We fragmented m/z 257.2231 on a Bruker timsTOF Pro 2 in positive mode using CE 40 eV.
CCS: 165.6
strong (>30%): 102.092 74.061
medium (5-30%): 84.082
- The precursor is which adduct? [M+H]+
- Give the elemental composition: C14H28N2O2
- What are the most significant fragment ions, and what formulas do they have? 102.092 C5H12NO+; 84.082 C5H10N+; 74.061 C3H8NO+
- Structure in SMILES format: CCCCC(CCC)NC(=O)N1CCCOCC1
